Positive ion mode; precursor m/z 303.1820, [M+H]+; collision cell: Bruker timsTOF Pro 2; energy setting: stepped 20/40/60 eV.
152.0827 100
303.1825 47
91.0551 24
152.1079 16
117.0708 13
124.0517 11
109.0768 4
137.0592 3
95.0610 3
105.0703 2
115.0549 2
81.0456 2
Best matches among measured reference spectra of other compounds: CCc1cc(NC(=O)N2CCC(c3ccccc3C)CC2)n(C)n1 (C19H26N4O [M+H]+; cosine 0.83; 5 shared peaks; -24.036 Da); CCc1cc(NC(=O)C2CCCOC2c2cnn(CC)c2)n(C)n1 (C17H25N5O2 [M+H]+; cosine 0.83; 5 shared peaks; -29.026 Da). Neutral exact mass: 302.1743. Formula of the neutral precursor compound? C16H22N4O2. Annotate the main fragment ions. 152.1079 C9H14NO+, 152.0827 C7H10N3O+, 91.0551 C7H7+. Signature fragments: 91.0551 = benzyl/tropylium. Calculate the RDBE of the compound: 8. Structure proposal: c1(CC(CO)NC(=O)Nc2cn(C)nc2CC)ccccc1. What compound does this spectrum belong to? 3-(3-ethyl-1-methyl-1H-pyrazol-4-yl)-1-[(2S)-1-hydroxy-3-phenylpropan-2-yl]urea.
